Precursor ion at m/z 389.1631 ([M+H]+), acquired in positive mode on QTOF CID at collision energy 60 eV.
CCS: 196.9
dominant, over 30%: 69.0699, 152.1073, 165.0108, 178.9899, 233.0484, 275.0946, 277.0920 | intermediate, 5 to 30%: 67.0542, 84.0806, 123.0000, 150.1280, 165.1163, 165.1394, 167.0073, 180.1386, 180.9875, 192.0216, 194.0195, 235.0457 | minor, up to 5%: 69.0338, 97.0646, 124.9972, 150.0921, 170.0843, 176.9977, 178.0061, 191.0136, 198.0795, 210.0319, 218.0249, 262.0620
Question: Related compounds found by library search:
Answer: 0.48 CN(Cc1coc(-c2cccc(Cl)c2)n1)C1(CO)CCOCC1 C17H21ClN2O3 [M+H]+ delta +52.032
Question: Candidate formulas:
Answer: C21H25ClN2O3 (+1.2 ppm), C17H18F2N8O (-3.5 ppm), C11H25FN6O6S (+4.6 ppm), C14H24N6O5S (+7.6 ppm); 117 CHNOPSFCl formulas within 10 ppm
Question: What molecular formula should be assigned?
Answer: C21H25ClN2O3
Question: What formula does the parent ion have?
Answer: C21H26ClN2O3+
Question: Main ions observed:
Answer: 275.0946 C15H16ClN2O+; 233.0484 C12H10ClN2O+; 192.0216 C10H7ClNO+; 178.9899 C9H4ClO2+; 152.1073 C9H14NO+; 150.1280 C10H16N+; 123.0000 C7H4Cl+; 69.0699 C5H9+
Question: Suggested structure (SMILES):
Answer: C1CCC1(C)C(=O)N1CCCC1CN(C)C(=O)c1cc2cccc(Cl)c2o1
